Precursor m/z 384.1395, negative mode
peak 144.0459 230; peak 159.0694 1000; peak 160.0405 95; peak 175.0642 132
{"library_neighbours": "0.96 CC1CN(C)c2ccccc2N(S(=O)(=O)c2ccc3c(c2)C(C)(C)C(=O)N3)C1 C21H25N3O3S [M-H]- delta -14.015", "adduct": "[M-H]-", "formula": "C20H23N3O3S", "smiles": "CN1CCN(S(=O)(=O)c2ccc3c(c2)C(C)(C)C(=O)N3)c2ccccc2C1", "instrument": "Bruker timsTOF Pro 2", "collision_energy": "60 eV", "ccs": "190.2"}
